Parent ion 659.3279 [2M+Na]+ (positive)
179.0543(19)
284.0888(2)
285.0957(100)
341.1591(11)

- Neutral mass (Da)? 318.1692
- Which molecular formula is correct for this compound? C16H22N4O3
- Fragment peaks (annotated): 341.1591 C16H22N4NaO3+, 285.0957 C12H14N4NaO3+, 179.0543 C5H8N4NaO2+
- Substructures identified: amide; benzene ring
- Propose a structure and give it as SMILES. Cn1cnn(CC(=O)NCc2ccccc2OC(C)(C)C)c1=O
- MS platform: Bruker timsTOF Pro 2
- Collision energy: 60 eV
- Collision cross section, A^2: 254.7
